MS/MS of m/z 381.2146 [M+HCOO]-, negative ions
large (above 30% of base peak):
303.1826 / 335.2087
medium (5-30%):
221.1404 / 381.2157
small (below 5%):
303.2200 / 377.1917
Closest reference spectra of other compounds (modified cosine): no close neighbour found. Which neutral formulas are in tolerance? C17H28N4O3 (+0.8 ppm), C15H30F2N4S (+1.4 ppm), C15H33N2O4P (-4.2 ppm), C16H32O7 (+4.7 ppm), C17H33FO3S (+8.8 ppm); 18 CHNOPSFCl formulas within 10 ppm. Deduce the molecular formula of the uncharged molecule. C17H28N4O3. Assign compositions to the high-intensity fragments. 335.2087 C17H27N4O3-, 303.1826 C16H23N4O2-, 221.1404 C11H17N4O-. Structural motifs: amide; methoxy; piperidine; pyrazole. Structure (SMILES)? C(=O)(CC(C)(C)OC)N1CCC(CNC(=O)c2cnn(C)c2)CC1. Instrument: Bruker timsTOF Pro 2. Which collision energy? 20 eV. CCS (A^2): 200.1.
